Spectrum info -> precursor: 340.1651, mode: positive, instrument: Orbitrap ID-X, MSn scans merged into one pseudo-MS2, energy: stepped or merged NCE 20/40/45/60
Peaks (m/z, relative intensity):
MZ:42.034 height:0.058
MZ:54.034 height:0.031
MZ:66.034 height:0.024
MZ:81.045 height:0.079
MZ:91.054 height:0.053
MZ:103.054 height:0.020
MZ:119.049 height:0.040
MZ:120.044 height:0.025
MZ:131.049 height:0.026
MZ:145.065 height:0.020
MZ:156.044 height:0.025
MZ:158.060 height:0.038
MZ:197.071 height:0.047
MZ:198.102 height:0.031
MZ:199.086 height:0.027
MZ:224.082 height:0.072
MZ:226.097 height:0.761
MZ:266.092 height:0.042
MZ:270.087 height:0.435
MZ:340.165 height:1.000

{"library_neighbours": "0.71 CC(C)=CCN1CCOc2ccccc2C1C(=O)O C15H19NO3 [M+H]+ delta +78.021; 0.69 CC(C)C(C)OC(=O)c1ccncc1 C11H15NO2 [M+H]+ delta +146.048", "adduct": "[M+H]+", "candidate_formulas": "C16H25ClF3NO (+0.4 ppm), C17H23F2N3S (-0.7 ppm), C19H21N3O3 (-1.4 ppm), C10H23FN7O3P (-1.7 ppm), C11H23ClFN7O2 (-2.2 ppm); 23 CHNOPSFCl formulas within 5 ppm", "formula": "C19H21N3O3", "fragments": "270.087 C14H12N3O3+; 266.092 C15H12N3O2+; 226.097 C13H12N3O+; 224.082 C13H10N3O+; 198.102 C12H12N3+; 119.049 C8H7O+; 91.054 C7H7+", "smiles": "Cc1cc(-c2ccc(OCCC(C)C)cc2)nc2cc(C(=O)O)nn12", "name": "7-methyl-5-[4-(3-methylbutoxy)phenyl]pyrazolo[1,5-a]pyrimidine-2-carboxylic acid"}
